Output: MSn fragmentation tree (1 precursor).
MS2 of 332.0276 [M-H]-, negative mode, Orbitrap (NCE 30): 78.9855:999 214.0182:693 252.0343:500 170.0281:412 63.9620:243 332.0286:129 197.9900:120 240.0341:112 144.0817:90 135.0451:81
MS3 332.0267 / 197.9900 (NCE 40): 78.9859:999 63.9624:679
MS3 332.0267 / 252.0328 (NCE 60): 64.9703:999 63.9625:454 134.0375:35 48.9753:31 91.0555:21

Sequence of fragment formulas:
C12H14NO6S2-, minus C8H6O2 gives C4H8NO4S2-
C12H14NO6S2-, minus CH4O2S gives C11H10NO4S-
1. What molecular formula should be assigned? C12H15NO6S2
2. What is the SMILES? C(=O)(O)c1ccc(CS(=O)(=O)NC2CCS(=O)(=O)C2)cc1
